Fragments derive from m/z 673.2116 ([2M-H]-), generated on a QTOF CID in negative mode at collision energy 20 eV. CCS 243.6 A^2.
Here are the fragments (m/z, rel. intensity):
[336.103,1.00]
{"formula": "C15H19N3O4S"}
